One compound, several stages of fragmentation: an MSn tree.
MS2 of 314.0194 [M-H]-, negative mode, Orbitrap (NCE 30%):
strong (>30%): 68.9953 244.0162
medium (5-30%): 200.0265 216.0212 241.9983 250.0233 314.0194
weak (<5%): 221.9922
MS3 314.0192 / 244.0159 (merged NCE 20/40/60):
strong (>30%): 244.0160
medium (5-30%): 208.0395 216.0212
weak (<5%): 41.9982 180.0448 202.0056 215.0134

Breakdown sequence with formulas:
C14H8ClF3NO2-, minus CHF3 gives C13H7ClNO2-
1. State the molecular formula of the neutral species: C14H9ClF3NO2
2. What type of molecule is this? Organoheterocyclic compounds / Benzoxazines
3. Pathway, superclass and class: Alkaloids > Tryptophan alkaloids
4. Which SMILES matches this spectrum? O=C1Nc2ccc(Cl)cc2C(C#CC2CC2)(C(F)(F)F)O1
5. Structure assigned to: efavirenz
6. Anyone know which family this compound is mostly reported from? Trichocomaceae
